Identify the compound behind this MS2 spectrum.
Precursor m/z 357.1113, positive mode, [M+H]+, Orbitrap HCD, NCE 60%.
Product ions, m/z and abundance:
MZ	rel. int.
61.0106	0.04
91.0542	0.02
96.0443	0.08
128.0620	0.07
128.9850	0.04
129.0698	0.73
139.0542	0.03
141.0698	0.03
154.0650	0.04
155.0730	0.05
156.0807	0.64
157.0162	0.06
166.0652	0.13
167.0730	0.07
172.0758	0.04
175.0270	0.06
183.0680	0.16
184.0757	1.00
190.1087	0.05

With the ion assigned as [M+H]+, the free molecule has mass 357.1113 - 1.0073 = 356.1040.
Taking C18H17ClN4O2 from the 54 candidates at 5 ppm (+0.1 ppm error, RDBE 12).
Fragment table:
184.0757 C12H10NO+, loss of C6H8ClN3O
167.0730 C12H9N+, loss of C6H9ClN3O2
166.0652 C12H8N+, loss of C6H10ClN3O2
156.0807 C11H10N+, loss of C7H8ClN3O2
96.0443 C5H6NO+, loss of C13H12ClN3O
Answer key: 4-CHLORO-1-ETHYL-N-[(2-PHENOXYPYRIDIN-3-YL)METHYL]-1H-PYRAZOLE-3-CARBOXAMIDE (C18H17ClN4O2); SMILES CCn1cc(Cl)c(C(=O)NCc2cccnc2Oc2ccccc2)n1
